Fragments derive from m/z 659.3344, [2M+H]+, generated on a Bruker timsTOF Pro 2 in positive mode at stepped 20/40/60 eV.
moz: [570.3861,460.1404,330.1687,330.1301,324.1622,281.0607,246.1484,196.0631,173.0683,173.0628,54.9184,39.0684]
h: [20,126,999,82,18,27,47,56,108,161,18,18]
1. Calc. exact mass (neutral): 329.1627
2. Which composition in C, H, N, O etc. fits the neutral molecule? C19H23NO4
3. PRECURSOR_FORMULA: C38H47N2O8+
4. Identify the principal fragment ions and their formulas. 330.1687 C19H24NO4+; 246.1484 C15H20NO2+
5. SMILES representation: CCc1ccc2occ(C(=O)N3CCC(CC(=O)OC)CC3)c2c1
